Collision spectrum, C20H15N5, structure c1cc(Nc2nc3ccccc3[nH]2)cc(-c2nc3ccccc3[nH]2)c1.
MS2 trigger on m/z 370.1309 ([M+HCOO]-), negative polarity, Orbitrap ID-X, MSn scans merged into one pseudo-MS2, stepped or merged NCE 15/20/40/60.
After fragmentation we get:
# Product m/z;intensity (%)
324.125;100
132.057;28
131.049;8
117.046;6
322.110;5
207.080;5
192.069;5
191.061;4
142.041;4
233.083;4
283.099;4
297.114;2
